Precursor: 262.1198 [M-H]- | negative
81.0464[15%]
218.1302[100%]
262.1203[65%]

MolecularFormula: C13H17N3O3
Interpreted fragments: 218.1302 C12H16N3O-, 81.0464 C4H5N2-
Can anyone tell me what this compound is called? rac-(3aR,6aS)-1-(1-methyl-1H-imidazole-5-carbonyl)-octahydrocyclopenta[b]pyrrole-3a-carboxylic acid
Deduced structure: Cn1cncc1C(=O)N1CCC2(C(=O)O)CCCC12
MS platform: Bruker timsTOF Pro 2
Energy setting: 20 eV
CCS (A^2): 160.4
